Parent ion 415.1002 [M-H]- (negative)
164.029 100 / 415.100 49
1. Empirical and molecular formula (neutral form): C20H21ClN4O2S
2. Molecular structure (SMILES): Cn1cc(-c2ncc(C(=O)NCC3(c4cccc(Cl)c4)CCOCC3)s2)cn1
3. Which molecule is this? N-{[4-(3-chlorophenyl)oxan-4-yl]methyl}-2-(1-methyl-1H-pyrazol-4-yl)-1,3-thiazole-5-carboxamide
4. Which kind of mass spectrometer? Bruker timsTOF Pro 2
5. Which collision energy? 20/40/60 eV combined
6. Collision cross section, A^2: 206.3
